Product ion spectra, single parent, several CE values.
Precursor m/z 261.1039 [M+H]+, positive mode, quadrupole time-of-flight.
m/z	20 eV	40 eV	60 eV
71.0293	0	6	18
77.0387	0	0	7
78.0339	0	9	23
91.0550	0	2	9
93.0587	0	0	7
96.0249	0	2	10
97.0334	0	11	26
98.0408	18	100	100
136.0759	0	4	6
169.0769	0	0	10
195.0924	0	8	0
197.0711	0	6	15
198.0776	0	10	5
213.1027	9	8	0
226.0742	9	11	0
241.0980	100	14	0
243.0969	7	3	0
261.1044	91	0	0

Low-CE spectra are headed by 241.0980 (C14H13N2O2+); high-CE spectra are headed by 98.0408 (C5H5FN+).
Assign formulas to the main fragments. 241.0980 C14H13N2O2+, 226.0742 C13H10N2O2+, 198.0776 C12H10N2O+, 197.0711 C12H9N2O+, 98.0408 C5H5FN+, 97.0334 C5H4FN+, 96.0249 C5H3FN+, 78.0339 C5H4N+. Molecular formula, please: C14H13FN2O2. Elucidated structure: c1cc(C)c(O)c(C)c1NC(=O)c1ccncc1F.
